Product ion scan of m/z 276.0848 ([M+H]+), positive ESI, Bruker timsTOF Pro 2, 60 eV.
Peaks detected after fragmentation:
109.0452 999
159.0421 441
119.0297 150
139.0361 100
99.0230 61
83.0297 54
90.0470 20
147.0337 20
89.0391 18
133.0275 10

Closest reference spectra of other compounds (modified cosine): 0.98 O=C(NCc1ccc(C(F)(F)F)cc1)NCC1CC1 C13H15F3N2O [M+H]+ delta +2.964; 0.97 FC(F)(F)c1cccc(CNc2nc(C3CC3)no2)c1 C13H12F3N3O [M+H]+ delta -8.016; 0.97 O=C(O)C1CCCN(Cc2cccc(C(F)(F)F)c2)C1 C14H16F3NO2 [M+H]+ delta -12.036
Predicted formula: C12H12F3NO3
Which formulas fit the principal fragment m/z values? 159.0421 C8H6F3+; 119.0297 C8H4F+; 109.0452 C7H6F+
Which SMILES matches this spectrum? COC(=O)CNC(=O)Cc1ccc(C(F)(F)F)cc1
